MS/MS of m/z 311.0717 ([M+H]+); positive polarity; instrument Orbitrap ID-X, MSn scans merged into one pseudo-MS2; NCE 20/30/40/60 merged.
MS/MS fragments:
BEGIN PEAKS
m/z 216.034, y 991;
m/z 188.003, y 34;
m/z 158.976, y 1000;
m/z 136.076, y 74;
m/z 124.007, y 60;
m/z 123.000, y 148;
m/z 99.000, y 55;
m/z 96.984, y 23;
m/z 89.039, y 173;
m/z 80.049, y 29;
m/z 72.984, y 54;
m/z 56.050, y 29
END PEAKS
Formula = C15H16Cl2N2O
Smiles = Clc1cccc(CNCCCOc2ccccn2)c1Cl
